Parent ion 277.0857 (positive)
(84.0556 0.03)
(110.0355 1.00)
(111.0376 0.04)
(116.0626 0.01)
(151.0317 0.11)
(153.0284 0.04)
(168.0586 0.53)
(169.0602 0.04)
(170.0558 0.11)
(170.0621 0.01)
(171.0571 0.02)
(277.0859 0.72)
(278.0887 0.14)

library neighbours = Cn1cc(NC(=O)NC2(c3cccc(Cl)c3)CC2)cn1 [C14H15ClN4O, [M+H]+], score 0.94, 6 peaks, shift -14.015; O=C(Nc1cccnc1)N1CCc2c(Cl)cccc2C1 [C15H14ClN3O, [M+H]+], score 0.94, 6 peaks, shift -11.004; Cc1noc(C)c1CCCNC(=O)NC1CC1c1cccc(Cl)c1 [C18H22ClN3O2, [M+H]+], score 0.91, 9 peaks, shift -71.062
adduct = [M+H]+
formula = C13H13ClN4O
precursor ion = C13H14ClN4O+
fragments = 168.0586 C9H11ClN+; 151.0317 C9H8Cl+; 110.0355 C4H4N3O+; 84.0556 C3H6N3+
smiles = O=C(Nc1cn[nH]c1)NC1(c2cccc(Cl)c2)CC1
instrument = Bruker timsTOF Pro 2
collision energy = 20 eV
ccs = 171.4
